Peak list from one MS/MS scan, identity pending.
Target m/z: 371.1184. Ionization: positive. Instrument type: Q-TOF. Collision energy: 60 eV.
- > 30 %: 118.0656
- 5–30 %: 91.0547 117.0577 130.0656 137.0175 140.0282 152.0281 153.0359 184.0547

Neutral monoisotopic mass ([M+H]+): 371.1184 - 1.0073 = 370.1111 Da
Mass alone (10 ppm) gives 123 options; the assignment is C18H18N4O3S, error +3.1 ppm, RDBE 12.
Working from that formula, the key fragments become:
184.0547 C7H10N3OS+, loss of C11H9NO2
152.0281 C6H6N3S+, loss of C12H13NO3
140.0282 C5H6N3S+, loss of C13H13NO3
130.0656 C9H8N+, loss of C9H11N3O3S
118.0656 C8H8N+, loss of C10H11N3O3S
117.0577 C8H7N+, loss of C10H12N3O3S
91.0547 C7H7+, loss of C11H12N4O3S; benzyl/tropylium
Fragment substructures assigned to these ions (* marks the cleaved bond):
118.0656 *C1Cc2ccccc2N1*
117.0577 *C1Cc2ccccc2N1*
91.0547 *Cc1ccccc1*
Best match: COCc1nc(Cc2noc(C3Cc4ccccc4N3C(C)=O)n2)cs1 [C18H18N4O3S]
